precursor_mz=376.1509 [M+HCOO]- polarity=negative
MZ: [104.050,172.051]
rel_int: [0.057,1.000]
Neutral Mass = 331.1532
Formula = C17H21N3O4
Smiles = COC1(c2noc(-c3ccc(CNC(C)=O)cc3)n2)CCOCC1
Instrument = Bruker timsTOF Pro 2
Collision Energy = 60 eV
Ccs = 202.6
